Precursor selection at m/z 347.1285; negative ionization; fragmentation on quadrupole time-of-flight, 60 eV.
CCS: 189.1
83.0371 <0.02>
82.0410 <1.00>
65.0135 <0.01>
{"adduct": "[M-H]-", "formula": "C17H21ClN4O2", "groups": "urea; benzene ring; pyrazole; aryl chloride", "smiles": "CC(C)n1nccc1NC(=O)NC1CCOC1c1ccc(Cl)cc1", "name": "1-[2-(4-chlorophenyl)oxolan-3-yl]-3-[1-(propan-2-yl)-1H-pyrazol-5-yl]urea"}
